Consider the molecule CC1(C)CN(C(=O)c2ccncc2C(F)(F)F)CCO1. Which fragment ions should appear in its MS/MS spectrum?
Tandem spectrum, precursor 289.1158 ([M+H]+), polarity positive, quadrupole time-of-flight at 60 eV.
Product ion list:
148.037/100.0% | 128.032/16.3% | 147.029/14.0% | 101.020/9.9% | 79.042/4.7% | 146.022/4.2% | 161.045/3.2% | 78.034/2.7%
Collision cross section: 163.4
